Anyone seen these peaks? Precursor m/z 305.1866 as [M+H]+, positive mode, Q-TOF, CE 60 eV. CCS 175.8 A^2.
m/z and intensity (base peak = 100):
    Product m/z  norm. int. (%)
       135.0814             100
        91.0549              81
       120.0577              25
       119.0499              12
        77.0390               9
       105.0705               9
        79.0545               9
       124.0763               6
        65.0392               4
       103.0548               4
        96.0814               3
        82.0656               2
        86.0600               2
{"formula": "C17H24N2O3", "smiles": "COc1ccc(CNC(=O)N2CCOCC2C2CC2)cc1C"}
